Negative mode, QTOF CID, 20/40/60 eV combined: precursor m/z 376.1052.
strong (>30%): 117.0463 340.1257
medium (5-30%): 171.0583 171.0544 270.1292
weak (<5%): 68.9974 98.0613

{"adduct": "[M+Cl]-", "neutral_mass": "341.1351", "formula": "C16H18F3N3O2", "fragments": "340.1257 C16H17F3N3O2-; 171.0544 C10H7N2O-; 117.0463 C7H5N2-", "groups": "amide; alcohol; tertiary amine; nitrile; benzene ring; pyrrolidine; trifluoromethyl", "smiles": "N#Cc1ccc(NC(=O)CCN2CCCC2C(O)C(F)(F)F)cc1"}
